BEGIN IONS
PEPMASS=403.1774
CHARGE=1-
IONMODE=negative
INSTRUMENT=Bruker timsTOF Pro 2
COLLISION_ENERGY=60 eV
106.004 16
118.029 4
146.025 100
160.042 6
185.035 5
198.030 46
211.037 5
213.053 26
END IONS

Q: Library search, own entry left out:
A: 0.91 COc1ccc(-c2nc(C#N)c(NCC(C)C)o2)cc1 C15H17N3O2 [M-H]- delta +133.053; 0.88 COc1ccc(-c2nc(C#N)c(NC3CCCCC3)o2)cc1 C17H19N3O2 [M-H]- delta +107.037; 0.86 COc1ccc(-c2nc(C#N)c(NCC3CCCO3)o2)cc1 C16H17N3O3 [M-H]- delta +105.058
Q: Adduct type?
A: [M-H]-
Q: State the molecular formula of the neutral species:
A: C23H24N4O3
Q: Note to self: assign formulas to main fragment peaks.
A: 198.030 C10H4N3O2-, 185.035 C10H5N2O2-, 106.004 C4N3O-
Q: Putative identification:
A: 2-(4-methoxyphenyl)-5-{[2-(morpholin-4-yl)-2-phenylethyl]amino}-1,3-oxazole-4-carbonitrile
Q: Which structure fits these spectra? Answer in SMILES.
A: COc1ccc(-c2nc(C#N)c(NCC(c3ccccc3)N3CCOCC3)o2)cc1
